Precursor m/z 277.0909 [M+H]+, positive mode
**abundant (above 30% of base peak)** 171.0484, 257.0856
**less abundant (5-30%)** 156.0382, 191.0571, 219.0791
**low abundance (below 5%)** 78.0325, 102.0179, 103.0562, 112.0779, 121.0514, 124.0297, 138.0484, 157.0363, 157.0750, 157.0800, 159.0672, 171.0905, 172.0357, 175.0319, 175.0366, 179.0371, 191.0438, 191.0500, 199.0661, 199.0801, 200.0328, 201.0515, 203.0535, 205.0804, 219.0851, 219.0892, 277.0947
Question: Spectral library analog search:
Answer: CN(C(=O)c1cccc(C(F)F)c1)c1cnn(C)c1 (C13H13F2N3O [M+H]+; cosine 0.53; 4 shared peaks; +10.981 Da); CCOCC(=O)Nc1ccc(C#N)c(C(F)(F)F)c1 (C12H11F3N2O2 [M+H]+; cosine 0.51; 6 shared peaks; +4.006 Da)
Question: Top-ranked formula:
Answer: C10H11F3N4O2
Question: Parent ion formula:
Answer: C10H12F3N4O2+
Question: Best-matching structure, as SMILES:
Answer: c1(-c2cn(C)nc2C(F)(F)F)noc(COCC)n1
Question: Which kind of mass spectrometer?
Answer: Bruker timsTOF Pro 2
Question: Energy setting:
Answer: 20/40/60 eV combined
Question: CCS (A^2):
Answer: 151.8
